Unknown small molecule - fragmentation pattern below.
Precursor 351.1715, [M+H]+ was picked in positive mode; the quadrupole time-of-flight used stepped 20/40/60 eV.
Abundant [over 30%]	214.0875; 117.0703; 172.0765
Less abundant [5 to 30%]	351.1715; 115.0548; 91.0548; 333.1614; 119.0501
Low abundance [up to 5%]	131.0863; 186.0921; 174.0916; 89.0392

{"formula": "C21H22N2O3", "smiles": "COCc1ccc(NC(=O)CCc2ncc(-c3ccc(C)cc3)o2)cc1"}
